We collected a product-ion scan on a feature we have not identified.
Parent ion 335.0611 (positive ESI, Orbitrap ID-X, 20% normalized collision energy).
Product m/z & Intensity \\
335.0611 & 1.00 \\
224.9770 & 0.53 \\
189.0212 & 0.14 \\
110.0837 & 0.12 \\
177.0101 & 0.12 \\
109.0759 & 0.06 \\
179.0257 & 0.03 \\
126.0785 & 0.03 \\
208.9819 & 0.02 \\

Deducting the [M+H]+ adduct from the precursor gives 335.0611 - 1.0073 = 334.0538 Da.
The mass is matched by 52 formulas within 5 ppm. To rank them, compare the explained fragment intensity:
C15H15N2O3PS -0.8 ppm, 100%
C16H15ClN2O2S -1.4 ppm, 100%
C9H14F4N4OS2 -2.1 ppm, 100%
Tie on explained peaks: C16H15ClN2O2S vs C15H15N2O3PS. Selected C16H15ClN2O2S at -1.4 ppm, RDBE 10.
Fragment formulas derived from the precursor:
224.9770 C10H6ClO2S+, loss of C6H10N2
110.0837 C6H10N2+, loss of C10H6ClO2S
109.0759 C6H9N2+, loss of C10H7ClO2S
Substructures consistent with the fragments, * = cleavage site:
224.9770 *S(=O)(=O)c1ccc(Cl)c2ccccc12
110.0837 *n1cc(C)nc1CC
109.0759 *n1cc(C)nc1CC
The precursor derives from 1-[(4-chloro-1-naphthyl)sulfonyl]-2-ethyl-4-methyl-1H-imidazole (C16H15ClN2O2S), SMILES CCc1nc(C)cn1S(=O)(=O)c1ccc(Cl)c2ccccc12.
